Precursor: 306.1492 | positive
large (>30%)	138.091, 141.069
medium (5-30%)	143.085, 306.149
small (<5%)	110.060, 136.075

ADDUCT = [M+H]+
FORMULA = C20H19NO2
PRECURSOR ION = C20H20NO2+
FRAGMENTS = 143.085 C11H11+, 141.069 C11H9+, 138.091 C8H12NO+, 136.075 C8H10NO+, 110.060 C6H8NO+
GROUPS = amide; benzene ring
SMILES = CCOc1ccc(NC(=O)Cc2cccc3ccccc23)cc1
INSTRUMENT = Orbitrap ID-X
COLLISION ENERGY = NCE 30
